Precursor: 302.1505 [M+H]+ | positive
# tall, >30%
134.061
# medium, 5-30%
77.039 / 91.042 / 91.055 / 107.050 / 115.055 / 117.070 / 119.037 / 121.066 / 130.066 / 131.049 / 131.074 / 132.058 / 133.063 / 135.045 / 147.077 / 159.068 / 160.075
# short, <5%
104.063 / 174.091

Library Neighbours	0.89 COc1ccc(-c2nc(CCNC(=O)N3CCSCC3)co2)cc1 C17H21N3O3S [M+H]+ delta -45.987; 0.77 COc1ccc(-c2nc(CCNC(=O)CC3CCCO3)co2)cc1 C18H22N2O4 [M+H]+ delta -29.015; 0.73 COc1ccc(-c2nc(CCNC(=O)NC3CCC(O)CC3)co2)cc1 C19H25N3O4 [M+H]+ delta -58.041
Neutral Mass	301.1426
Formula	C16H19N3O3
Precursor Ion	C16H20N3O3+
Fragments	160.075 C10H10NO+; 134.061 C8H8NO+; 132.058 C7H6N3+; 131.074 C9H9N+; 130.066 C9H8N+; 107.050 C7H7O+; 91.055 C7H7+; 77.039 C6H5+
Smiles	C(=O)(NCCc1coc(-c2ccc(OC)cc2)n1)N1CCC1
Instrument	Bruker timsTOF Pro 2
Collision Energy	60 eV
Ccs	170.5
